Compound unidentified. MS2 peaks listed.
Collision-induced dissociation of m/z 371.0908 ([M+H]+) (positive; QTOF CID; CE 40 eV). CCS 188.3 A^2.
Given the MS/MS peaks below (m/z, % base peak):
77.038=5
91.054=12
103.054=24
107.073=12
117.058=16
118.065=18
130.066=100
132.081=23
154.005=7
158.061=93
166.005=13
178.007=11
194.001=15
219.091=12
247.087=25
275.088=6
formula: C18H15ClN4O3
smiles: c1(NC(=O)c2cn(-c3ccc(C)cc3)nn2)cc(C(=O)OC)ccc1Cl
